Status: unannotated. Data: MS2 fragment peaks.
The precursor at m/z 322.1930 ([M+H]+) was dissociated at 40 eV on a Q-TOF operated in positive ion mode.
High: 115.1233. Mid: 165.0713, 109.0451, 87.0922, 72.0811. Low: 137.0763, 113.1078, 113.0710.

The [M+H]+ assignment implies a neutral mass of 322.1930 - 1.0073 = 321.1857 Da.
How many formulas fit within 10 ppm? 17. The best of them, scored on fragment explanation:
C17H24FN3O2 +1.5 ppm, 100%
C10H21F2N9O +6.3 ppm, 93%
C15H23F4N3 +9.1 ppm, 90%
C13H20FN9 +9.8 ppm, 90%
C12H22F3N7 -9.8 ppm, 90%
C17H24FN3O2 was retained as the molecular formula: +1.5 ppm, RDBE 7, best fragment agreement.
Diagnostic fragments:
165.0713 C10H10FO+, loss of C7H15N3O
137.0763 C9H10F+, loss of C8H15N3O2
115.1233 C6H15N2+, loss of C11H10FNO2
113.0710 C5H9N2O+, loss of C12H16FNO
109.0451 C7H6F+, loss of C10H19N3O2; fluorobenzyl
87.0922 C4H11N2+, loss of C13H14FNO2
72.0811 C4H10N+, loss of C13H15FN2O2
Hit: N-(7-fluoro-2,3,4,5-tetrahydro-1-benzoxepin-5-yl)-4-methyl-1,4-diazepane-1-carboxamide, C17H24FN3O2, CN1CCCN(C(=O)NC2CCCOc3ccc(F)cc32)CC1
Exact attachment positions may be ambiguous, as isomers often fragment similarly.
